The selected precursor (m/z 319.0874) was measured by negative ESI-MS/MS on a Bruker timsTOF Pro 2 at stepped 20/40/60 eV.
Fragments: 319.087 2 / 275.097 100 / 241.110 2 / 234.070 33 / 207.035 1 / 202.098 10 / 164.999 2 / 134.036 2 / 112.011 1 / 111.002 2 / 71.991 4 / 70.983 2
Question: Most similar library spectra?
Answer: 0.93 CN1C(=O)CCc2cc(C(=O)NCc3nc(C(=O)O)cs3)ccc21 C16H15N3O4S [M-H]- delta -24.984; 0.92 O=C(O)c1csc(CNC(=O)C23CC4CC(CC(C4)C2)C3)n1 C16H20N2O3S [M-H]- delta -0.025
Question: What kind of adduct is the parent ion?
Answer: [M-H]-
Question: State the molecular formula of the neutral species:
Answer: C14H16N4O3S
Question: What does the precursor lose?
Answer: CO2 (carbon dioxide) to 275.097
Question: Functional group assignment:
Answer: carboxylic acid, amide, pyrazole, thiazole
Question: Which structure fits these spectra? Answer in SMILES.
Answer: C(=O)(NCc1nc(C(=O)O)cs1)c1ccnn1C1CCCC1
